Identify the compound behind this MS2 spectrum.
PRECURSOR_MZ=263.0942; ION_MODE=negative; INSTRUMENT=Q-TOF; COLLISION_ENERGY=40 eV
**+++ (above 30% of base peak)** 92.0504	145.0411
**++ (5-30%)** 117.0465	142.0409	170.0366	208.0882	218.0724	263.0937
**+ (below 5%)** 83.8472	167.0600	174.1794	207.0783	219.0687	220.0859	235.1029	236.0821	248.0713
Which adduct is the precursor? [M-H]-. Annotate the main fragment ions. 170.0366 C9H4N3O-, 142.0409 C8H4N3-, 117.0465 C7H5N2-, 92.0504 C6H6N-. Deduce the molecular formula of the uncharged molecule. C15H12N4O. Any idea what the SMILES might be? Cc1cncc(C(=O)Nc2cnc3ccccc3n2)c1.
